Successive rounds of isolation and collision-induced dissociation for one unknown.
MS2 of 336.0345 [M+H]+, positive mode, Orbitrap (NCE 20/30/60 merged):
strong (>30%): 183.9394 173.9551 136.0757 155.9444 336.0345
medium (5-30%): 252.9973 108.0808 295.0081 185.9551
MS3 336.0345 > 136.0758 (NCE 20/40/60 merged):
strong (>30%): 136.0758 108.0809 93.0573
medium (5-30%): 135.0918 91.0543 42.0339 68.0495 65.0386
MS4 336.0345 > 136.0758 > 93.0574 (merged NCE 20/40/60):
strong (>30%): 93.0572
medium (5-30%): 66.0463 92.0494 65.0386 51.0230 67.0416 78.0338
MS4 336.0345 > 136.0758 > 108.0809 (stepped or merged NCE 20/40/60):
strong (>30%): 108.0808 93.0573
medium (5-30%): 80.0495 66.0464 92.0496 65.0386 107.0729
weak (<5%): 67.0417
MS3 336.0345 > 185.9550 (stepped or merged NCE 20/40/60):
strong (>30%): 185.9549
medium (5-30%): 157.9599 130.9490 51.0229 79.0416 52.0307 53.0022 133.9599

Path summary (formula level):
C14H15BrN3O2+ -(C6H5BrN2O)-> C8H10NO+ -(C2H3O)-> C6H7N+
C14H15BrN3O2+ -(C6H5BrN2O)-> C8H10NO+ -(CO)-> C7H10N+
C14H15BrN3O2+ -(C8H10N2O)-> C6H5BrNO+
FORMULA: C14H14BrN3O2
SMILES: Cc1cc(C2CCCN2C(=O)c2cncc(Br)c2)on1
